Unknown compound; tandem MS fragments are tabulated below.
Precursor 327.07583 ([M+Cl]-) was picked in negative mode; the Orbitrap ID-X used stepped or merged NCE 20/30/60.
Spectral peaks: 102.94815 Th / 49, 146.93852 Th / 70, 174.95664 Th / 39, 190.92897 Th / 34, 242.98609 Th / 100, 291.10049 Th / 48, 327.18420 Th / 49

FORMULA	C14H16N2O5
SMILES	O=C(C)Nc1ccc(OC)cc1NC(=O)C1CC1C(=O)O
